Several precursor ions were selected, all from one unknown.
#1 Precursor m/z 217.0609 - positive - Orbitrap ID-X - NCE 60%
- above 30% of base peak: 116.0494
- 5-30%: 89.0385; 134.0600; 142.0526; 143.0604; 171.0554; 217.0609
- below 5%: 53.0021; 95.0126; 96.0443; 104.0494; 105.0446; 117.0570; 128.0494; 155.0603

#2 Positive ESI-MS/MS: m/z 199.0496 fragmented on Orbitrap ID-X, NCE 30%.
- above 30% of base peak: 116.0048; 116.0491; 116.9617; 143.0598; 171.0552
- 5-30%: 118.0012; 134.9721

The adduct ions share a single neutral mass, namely 216.0536 from 217.0609 as [M+H]+; 216.0529 from 199.0496 as [M+H-H2O]+.
{"formula": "C11H8N2O3", "fragments": "from the [M+H]+ precursor, 171.0554 C10H7N2O+, 143.0604 C9H7N2+, 142.0526 C9H6N2+", "smiles": "O=C(O)c1ccc(-c2ccccn2)[nH]c1=O"}
